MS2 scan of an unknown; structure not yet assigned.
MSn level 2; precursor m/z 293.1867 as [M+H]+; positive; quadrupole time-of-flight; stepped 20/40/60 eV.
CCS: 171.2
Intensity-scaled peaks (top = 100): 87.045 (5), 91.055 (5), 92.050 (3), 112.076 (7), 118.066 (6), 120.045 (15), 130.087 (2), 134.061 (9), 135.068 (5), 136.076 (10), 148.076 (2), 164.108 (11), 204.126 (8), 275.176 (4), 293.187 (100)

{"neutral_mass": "292.1787", "precursor_ion": "C16H25N2O3+", "fragments": "204.126 C12H16N2O+, 164.108 C10H14NO+, 136.076 C8H10NO+, 134.061 C8H8NO+, 120.045 C7H6NO+", "formula": "C16H24N2O3", "rdbe": "6", "groups": "carboxylic acid, tertiary amine, aniline nitrogen, benzene ring, piperazine", "smiles": "CCOc1ccccc1N1CCN(CCCC(=O)O)CC1", "name": "4-[4-(2-ethoxyphenyl)piperazin-1-yl]butanoic acid"}
